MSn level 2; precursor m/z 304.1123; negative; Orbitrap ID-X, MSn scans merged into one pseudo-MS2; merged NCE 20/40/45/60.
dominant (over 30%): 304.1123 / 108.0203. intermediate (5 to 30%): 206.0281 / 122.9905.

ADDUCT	[M-H]-
CANDIDATE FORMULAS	C15H19N3O2S (-0.7 ppm), C13H13F2N7 (-1.6 ppm), C7H21ClFN7OS (-1.7 ppm); 22 CHNOPSFCl formulas within 5 ppm
FORMULA	C15H19N3O2S
SMILES	O=C(Cc1ccsc1)Nc1cnn(CC2CCCCO2)c1
